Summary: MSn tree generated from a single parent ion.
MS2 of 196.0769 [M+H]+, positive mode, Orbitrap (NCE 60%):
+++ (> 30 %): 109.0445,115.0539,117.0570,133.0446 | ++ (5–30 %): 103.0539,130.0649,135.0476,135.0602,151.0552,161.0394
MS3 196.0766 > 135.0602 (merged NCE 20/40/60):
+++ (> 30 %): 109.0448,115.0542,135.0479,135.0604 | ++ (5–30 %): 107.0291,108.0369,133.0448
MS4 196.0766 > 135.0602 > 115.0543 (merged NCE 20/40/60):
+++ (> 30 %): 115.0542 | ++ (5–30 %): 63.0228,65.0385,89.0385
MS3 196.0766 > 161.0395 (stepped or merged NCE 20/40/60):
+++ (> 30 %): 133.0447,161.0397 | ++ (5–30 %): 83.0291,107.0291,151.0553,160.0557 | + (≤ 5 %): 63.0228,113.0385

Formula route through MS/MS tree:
C10H11FNO2+ -(CH3NO2)-> C9H8F+ -(FH)-> C9H7+
C10H11FNO2+ -(H5NO)-> C10H6FO+
Q: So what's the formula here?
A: C10H10FNO2
Q: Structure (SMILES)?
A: O=C(O)c1cc(F)cc2c1CNCC2
